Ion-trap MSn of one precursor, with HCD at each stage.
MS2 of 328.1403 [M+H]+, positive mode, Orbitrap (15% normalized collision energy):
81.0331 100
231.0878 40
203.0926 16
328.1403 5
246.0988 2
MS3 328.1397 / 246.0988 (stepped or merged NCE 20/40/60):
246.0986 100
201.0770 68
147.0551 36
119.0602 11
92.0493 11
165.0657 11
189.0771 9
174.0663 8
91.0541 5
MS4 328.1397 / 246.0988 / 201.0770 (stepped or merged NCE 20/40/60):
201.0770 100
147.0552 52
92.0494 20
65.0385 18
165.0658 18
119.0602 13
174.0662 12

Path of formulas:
C16H18N5O3+, minus C5H6O gives C11H12N5O2+, minus CH3NO gives C10H9N4O+
{"formula": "C16H17N5O3", "smiles": "O=C(Cn1ncn2nc3c(c2c1=O)CCCC3)NCc1ccco1"}
